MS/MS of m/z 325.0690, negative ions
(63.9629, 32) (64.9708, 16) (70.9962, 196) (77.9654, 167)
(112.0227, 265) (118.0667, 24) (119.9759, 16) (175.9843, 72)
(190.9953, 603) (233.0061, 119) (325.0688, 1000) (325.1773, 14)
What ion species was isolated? [M-H]-. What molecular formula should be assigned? C14H18N2O3S2. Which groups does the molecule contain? alcohol; sulfonamide; benzene ring; thiazole. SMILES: Cc1nc(C)c(S(=O)(=O)NC(CO)Cc2ccccc2)s1. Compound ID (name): N-[(2R)-1-hydroxy-3-phenylpropan-2-yl]-2,4-dimethyl-1,3-thiazole-5-sulfonamide. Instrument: Bruker timsTOF Pro 2. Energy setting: stepped 20/40/60 eV. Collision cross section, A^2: 171.5.
